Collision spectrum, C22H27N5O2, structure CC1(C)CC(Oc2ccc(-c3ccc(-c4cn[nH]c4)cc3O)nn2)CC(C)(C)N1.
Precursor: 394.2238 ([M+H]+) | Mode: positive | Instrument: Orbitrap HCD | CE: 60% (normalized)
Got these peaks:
strong (>30%): 58.0650 [C3H8N+]
medium (5-30%): 55.0541 [C4H7+]
weak (<5%): 83.0854 [C6H11+]
